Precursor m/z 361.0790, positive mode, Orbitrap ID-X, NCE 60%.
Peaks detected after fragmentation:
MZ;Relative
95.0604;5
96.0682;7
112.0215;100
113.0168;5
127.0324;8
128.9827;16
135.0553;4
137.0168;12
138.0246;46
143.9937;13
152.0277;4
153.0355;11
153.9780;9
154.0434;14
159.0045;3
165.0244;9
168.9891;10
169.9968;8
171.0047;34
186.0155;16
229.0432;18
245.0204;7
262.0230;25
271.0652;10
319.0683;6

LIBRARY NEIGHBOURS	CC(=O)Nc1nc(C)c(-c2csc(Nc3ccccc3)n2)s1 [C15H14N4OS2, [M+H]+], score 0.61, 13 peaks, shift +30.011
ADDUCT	[M+H]+
NEUTRAL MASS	360.0715
CANDIDATE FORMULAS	C16H16N4O2S2 (+0.7 ppm), C14H20Cl2F2O4 (+2.9 ppm), C11H11F3N8OS (-3.2 ppm), C9H19ClFN6O2PS (+4.7 ppm), C18H17ClN2O2S (+5.0 ppm); 68 CHNOPSFCl formulas within 5 ppm
FORMULA	C16H16N4O2S2
SMILES	O(C)c1ccccc1Nc1nc(-c2sc(NC(C)=O)nc2C)cs1
